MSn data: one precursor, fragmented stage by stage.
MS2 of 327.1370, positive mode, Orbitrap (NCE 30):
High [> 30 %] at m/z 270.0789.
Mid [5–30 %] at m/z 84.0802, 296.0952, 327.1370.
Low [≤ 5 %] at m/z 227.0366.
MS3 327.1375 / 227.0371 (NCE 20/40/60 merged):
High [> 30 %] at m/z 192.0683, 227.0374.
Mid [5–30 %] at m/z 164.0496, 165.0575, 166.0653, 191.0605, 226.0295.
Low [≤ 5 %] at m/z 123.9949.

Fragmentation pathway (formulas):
C18H20ClN4+, minus C5H12N2 gives C13H8ClN2+
Adduct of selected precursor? [M+H]+. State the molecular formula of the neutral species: C18H19ClN4. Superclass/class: Dibenzodiazepines. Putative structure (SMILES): CN1CCN(C2=Nc3cc(Cl)ccc3Nc3ccccc32)CC1. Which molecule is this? clozapine.
